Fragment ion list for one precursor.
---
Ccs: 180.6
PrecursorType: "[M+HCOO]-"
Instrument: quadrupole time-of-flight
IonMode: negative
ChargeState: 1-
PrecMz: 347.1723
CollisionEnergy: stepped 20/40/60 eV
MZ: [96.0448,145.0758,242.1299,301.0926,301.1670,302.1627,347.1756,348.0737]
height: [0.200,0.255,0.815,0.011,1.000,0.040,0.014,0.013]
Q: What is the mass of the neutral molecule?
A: 302.1743
Q: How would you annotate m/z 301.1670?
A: C16H21N4O2-
Q: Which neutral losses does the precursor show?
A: CH2O2 (formic acid from the adduct) to 301.1670
Q: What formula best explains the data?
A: C16H22N4O2
Q: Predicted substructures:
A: amide; alcohol; tertiary amine; pyridine; piperidine; imidazole
Q: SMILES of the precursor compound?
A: Cc1ccc2ncc(CN3CCCC(O)(CC(N)=O)C3)n2c1
